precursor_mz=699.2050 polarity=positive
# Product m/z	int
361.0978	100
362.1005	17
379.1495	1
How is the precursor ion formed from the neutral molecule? [2M+Na]+
Chemical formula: C19H18N2O2S
Major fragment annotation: 361.0978 C19H18N2NaO2S+
Instrument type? Bruker timsTOF Pro 2
Energy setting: 40 eV
Collision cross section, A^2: 260.4
